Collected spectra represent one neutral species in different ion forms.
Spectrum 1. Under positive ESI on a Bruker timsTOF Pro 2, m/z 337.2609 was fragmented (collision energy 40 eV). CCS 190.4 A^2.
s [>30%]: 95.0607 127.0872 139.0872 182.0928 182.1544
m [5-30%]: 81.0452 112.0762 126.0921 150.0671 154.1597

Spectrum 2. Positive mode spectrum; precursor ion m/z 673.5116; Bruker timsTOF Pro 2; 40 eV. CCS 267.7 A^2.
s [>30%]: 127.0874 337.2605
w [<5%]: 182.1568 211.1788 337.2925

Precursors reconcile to 336.2536 from 337.2609 as [M+H]+; 336.2522 from 673.5116 as [2M+H]+.
formula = C18H32N4O2
fragments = from the [M+H]+ precursor, 182.1544 C11H20NO+, 182.0928 C8H12N3O2+, 139.0872 C7H11N2O+, 127.0872 C6H11N2O+, 95.0607 C5H7N2+
name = N-{[1-(2-methoxyethyl)-1H-pyrazol-4-yl]methyl}-3,3,5,5-tetramethylazepane-1-carboxamide
smiles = COCCn1cc(CNC(=O)N2CCC(C)(C)CC(C)(C)C2)cn1
